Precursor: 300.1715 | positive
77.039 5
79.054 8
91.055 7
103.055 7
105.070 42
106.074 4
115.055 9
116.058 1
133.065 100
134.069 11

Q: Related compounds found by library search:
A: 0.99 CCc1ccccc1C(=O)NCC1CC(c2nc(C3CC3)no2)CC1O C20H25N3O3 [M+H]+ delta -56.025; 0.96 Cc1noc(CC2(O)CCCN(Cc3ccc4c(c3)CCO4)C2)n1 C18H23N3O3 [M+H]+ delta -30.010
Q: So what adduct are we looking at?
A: [M+H]+
Q: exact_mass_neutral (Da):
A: 299.1634
Q: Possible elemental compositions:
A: C10H21N9S (+0.5 ppm), C15H26NO3P (-2.7 ppm), C17H21N3O2 (+2.8 ppm), C9H25N5O4S (+5.0 ppm), C9H26ClN7S (-5.6 ppm); 21 CHNOPSFCl formulas within 10 ppm
Q: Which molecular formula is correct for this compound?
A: C17H21N3O2
Q: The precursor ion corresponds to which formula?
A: C17H22N3O2+
Q: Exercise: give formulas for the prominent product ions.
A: 133.065 C9H9O+; 115.055 C9H7+; 105.070 C8H9+
Q: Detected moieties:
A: amide; benzene ring
Q: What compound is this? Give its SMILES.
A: CCc1ccccc1C(=O)N1CCCCCC1c1ncon1
Q: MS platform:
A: Bruker timsTOF Pro 2
Q: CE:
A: 40 eV
Q: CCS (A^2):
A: 164.9
